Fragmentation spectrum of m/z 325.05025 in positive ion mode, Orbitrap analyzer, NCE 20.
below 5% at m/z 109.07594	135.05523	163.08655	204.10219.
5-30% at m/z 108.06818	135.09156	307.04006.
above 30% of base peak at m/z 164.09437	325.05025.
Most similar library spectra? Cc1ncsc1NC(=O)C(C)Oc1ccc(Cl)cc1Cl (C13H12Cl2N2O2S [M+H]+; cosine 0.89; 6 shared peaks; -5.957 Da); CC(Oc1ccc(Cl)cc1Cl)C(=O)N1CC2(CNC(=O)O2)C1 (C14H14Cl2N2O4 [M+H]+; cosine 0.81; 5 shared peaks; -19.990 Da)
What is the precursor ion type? [M+H]+
Formulas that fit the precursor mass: C15H14Cl2N2O2 (-0.8 ppm), C9H11F2N4O5P (-1.7 ppm), C13H12N2O6S (+4.2 ppm); 54 CHNOPSFCl formulas within 5 ppm
Which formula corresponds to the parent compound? C15H14Cl2N2O2
Fragment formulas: 307.04006 C15H13Cl2N2O+, 164.09437 C9H12N2O+, 135.09156 C8H11N2+, 109.07594 C6H9N2+, 108.06818 C6H8N2+
Proposed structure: Cc1ccnc(NC(=O)C(C)Oc2ccc(Cl)cc2Cl)c1
